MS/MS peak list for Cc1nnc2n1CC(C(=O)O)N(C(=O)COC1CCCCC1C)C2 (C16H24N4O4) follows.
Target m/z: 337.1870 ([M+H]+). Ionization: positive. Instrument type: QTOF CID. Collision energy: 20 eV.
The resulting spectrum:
strong (>30%): 241.094 [C9H13N4O4+] 337.187 [C16H25N4O4+]
medium (5-30%): 139.098 [C6H11N4+] 183.088 [C7H11N4O2+] 195.088 [C8H11N4O2+] 223.083 [C9H11N4O3+]
weak (<5%): 97.102 [C7H13+] 293.197 [C15H25N4O2+]
